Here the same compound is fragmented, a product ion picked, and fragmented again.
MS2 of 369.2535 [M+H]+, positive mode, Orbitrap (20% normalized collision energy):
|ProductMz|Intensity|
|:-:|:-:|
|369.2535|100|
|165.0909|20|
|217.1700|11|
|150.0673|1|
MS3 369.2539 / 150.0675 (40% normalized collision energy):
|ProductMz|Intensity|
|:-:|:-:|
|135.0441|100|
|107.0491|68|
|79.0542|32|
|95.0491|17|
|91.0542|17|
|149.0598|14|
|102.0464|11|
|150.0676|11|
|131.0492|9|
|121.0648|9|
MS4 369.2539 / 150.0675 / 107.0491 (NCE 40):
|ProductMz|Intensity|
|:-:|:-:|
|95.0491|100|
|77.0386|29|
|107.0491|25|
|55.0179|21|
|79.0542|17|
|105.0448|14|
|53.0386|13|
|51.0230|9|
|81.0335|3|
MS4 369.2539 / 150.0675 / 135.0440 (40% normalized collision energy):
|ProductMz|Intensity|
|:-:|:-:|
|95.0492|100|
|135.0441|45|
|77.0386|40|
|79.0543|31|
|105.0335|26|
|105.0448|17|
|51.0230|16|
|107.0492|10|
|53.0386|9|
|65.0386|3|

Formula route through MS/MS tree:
C23H33N2O2+, minus C14H23N2 gives C9H10O2+, minus C2H3O gives C7H7O+
C23H33N2O2+, minus C14H23N2 gives C9H10O2+, minus CH3 gives C8H7O2+
Formula	C23H32N2O2
Smiles	COc1ccc(CCN2CCN(CCCc3ccccc3)CC2)cc1OC
Name	Cutamesine
